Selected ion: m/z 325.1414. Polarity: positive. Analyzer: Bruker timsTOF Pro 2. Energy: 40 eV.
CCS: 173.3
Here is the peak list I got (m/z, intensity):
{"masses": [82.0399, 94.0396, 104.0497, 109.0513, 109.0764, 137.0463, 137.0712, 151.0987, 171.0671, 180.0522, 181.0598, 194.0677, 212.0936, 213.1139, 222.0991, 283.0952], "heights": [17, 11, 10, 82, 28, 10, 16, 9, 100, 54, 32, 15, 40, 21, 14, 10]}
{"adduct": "[M+H]+", "neutral_mass": "324.1335", "fragments": "283.0952 C13H11N6O2+", "formula": "C16H16N6O2", "smiles": "CCCn1c2c(=O)[nH]c(=O)n(C)c2n2c(-c3ccccc3)nnc12"}
